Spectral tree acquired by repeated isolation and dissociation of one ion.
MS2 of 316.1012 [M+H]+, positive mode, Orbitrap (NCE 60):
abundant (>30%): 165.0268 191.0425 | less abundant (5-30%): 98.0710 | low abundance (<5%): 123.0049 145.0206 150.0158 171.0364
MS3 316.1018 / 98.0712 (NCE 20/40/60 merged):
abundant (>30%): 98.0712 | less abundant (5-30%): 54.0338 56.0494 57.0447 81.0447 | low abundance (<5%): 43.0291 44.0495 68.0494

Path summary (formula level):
C12H13F3N5O2+, minus C8H5F3N2O2 gives C4H8N3+
Suggest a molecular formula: C12H12F3N5O2
Report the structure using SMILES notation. c1c(NC(=O)C(C)n2nc(C(F)(F)F)ccc2=O)n[nH]c1C
